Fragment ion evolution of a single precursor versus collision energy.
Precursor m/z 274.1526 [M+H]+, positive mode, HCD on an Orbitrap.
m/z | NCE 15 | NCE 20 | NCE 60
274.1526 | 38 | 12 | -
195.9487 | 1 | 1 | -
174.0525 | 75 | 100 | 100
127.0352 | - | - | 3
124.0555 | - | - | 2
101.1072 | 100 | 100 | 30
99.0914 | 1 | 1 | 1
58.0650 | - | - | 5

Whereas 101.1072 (C5H13N2+) is the most intense fragment under gentle conditions, 174.0525 (C8H7F3N+) prevails under harsh ones.
Question: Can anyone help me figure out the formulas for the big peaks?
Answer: 174.0525 C8H7F3N+; 101.1072 C5H13N2+
Question: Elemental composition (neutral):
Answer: C13H18F3N3
Question: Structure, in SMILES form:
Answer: C1CN(Cc2ccc(N)cc2C(F)(F)F)CCN1C
